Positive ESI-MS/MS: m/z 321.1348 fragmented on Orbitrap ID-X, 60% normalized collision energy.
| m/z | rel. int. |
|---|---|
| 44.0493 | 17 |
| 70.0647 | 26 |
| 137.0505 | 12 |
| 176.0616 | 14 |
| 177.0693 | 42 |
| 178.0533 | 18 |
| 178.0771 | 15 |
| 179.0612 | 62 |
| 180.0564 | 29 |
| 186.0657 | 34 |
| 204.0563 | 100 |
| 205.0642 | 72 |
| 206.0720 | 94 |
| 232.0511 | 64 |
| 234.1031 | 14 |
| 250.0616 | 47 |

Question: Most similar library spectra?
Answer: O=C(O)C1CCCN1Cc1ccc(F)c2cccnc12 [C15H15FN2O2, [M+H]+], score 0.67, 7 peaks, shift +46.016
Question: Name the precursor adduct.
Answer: [M+H]+
Question: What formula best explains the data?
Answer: C15H17FN4O3
Question: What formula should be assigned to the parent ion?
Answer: C15H18FN4O3+
Question: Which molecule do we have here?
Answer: enoxacin
Question: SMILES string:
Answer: CCn1cc(C(=O)O)c(=O)c2cc(F)c(N3CCNCC3)nc21
